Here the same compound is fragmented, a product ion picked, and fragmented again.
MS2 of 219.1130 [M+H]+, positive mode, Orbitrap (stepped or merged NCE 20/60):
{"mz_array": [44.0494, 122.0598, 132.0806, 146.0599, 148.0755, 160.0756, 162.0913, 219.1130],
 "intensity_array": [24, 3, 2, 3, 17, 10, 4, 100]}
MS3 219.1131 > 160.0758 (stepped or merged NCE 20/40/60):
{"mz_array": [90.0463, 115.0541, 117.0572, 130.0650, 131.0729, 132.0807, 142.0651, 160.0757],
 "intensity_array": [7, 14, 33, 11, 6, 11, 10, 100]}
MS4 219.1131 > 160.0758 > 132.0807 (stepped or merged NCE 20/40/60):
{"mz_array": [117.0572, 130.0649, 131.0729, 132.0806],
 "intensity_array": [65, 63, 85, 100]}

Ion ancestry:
C12H15N2O2+ -(C2H5NO)-> C10H10NO+ -(CO)-> C9H10N+
- Chemical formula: C12H14N2O2
- Inferred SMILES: N1(C=O)CC2CC(C1)c1cccc(=O)n1C2
- So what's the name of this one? N-Formylcytisine
- Name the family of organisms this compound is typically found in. Fabaceae
